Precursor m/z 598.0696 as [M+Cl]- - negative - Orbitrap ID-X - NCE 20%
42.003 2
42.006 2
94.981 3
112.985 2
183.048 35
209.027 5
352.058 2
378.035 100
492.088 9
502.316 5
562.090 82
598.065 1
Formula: C25H20F7NO4S
Class: Biphenyls and derivatives
Groups: amide, sulfone, alcohol, benzene ring, trifluoromethyl, aryl fluoride
Smiles: CCS(=O)(=O)c1ccc(CC(=O)Nc2ccc(-c3ccc(C(O)(C(F)(F)F)C(F)(F)F)cc3F)cc2)cc1
